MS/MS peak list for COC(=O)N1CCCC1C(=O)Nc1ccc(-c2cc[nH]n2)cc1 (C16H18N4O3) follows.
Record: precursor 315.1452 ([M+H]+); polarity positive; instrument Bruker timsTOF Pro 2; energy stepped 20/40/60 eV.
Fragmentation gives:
Large [> 30 %]: 128.071 [C6H10NO2+]
Medium [5–30 %]: 82.066 [C5H8N+]; 84.081 [C5H10N+]
Small [≤ 5 %]: 160.088 [C9H10N3+]; 283.120 [C15H15N4O2+]
